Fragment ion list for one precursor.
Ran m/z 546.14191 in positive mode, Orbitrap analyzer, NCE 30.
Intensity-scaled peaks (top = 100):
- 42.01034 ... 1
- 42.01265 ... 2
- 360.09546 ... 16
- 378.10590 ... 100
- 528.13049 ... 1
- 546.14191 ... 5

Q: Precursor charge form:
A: [M+H]+
Q: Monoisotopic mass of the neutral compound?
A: 545.1345
Q: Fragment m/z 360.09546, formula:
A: C18H13F3N3O2+
Q: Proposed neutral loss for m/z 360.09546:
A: C7H10N2O2S
Q: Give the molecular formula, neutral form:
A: C25H22F3N5O4S
Q: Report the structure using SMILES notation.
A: Cc1c(-c2ccnn2C)cc(C(=O)NCc2ccc(S(C)(=O)=O)cn2)c(=O)n1-c1cccc(C(F)(F)F)c1
